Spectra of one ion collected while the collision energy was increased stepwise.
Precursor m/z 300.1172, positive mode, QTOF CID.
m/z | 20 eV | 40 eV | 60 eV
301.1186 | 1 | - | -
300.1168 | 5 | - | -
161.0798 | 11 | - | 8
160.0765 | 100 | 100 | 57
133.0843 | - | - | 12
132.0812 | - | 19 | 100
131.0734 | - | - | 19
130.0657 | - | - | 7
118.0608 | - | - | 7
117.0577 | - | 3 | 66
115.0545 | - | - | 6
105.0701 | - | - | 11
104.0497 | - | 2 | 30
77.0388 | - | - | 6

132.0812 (C9H10N+) becomes the base peak at high energy, while 160.0765 (C10H10NO+) holds that role at low energy.
Adduct: [M+H]+
Fragments: 160.0765 C10H10NO+, 132.0812 C9H10N+, 131.0734 C9H9N+, 117.0577 C8H7N+, 105.0701 C8H9+, 104.0497 C7H6N+
Formula: C16H17N3OS
Smiles: O=C(Nc1nc(C2CC2)cs1)c1ccc2c(c1)CCCN2
